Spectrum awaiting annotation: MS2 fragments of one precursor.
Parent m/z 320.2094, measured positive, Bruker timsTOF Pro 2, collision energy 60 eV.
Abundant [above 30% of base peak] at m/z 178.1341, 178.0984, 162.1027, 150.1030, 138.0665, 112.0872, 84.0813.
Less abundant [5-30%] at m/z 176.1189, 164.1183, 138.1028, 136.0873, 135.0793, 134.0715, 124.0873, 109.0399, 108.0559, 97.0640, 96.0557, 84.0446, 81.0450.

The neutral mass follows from [M+H]+ as 320.2094 - 1.0073 = 319.2021 Da.
Against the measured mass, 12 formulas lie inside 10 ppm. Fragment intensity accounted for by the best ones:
C16H25N5O2 +4.1 ppm, 100%
C11H23F2N9 -7.3 ppm, 79%
C21H25N3 -8.5 ppm, 81%
Flag: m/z 178.0984 has no C21H25N3-derived formula; C16H25N5O2 gives C9H12N3O+.
Preferred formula C16H25N5O2 -- +4.1 ppm, RDBE 7, strongest fragment support.
Going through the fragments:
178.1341 C10H16N3+, loss of C6H10N2O2
178.0984 C9H12N3O+, loss of C7H14N2O
164.1183 C9H14N3+, loss of C7H12N2O2
162.1027 C9H12N3+, loss of C7H14N2O2
150.1030 C8H12N3+, loss of C8H14N2O2
112.0872 C5H10N3+, loss of C11H16N2O2
84.0813 C5H10N+, loss of C11H16N4O2; tetrahydropyridinium (piperidine type)
The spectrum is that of 1-(3-{2-[5-(propan-2-yl)-1H-1,2,4-triazol-3-yl]piperidine-1-carbonyl}azetidin-1-yl)ethan-1-one, C16H25N5O2, SMILES CC(=O)N1CC(C(=O)N2CCCCC2c2n[nH]c(C(C)C)n2)C1.
